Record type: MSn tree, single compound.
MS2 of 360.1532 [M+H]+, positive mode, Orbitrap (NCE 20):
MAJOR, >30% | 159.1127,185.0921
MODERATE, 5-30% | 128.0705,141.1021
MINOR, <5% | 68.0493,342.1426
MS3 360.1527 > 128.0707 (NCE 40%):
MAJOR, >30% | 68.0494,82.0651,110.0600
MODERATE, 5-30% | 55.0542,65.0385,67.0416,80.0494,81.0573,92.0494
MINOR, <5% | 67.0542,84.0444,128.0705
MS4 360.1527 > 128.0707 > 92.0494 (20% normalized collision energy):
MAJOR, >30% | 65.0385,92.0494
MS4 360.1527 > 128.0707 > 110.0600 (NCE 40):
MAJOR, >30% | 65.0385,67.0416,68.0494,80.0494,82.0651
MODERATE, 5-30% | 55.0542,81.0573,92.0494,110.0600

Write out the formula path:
C16H21F3N3O3+ -(C10H11F3N2O)-> C6H10NO2+ -(H4O2)-> C6H6N+
C16H21F3N3O3+ -(C10H11F3N2O)-> C6H10NO2+ -(H2O)-> C6H8NO+
1. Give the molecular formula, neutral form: C16H20F3N3O3
2. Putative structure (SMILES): CNC(=O)CC1CN(C(=O)NCc2cccc(C(F)(F)F)c2)CC1O
